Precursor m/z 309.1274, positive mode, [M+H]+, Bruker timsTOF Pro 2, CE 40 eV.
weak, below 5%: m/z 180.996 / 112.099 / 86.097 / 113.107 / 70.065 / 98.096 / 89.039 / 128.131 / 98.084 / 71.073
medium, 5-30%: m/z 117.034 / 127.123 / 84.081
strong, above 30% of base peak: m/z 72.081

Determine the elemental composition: C15H20N2O3S
Candidate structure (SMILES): CCN1CCN(S(=O)(=O)c2cccc3ccoc23)C(C)C1
